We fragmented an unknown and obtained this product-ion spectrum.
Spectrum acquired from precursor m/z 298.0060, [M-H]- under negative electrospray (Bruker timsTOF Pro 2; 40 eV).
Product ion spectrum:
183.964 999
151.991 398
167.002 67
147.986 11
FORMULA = C11H10ClN3O3S
SMILES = NC(=O)NC(=O)CCSc1nc2cc(Cl)ccc2o1
NAME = {3-[(5-chloro-1,3-benzoxazol-2-yl)sulfanyl]propanoyl}urea
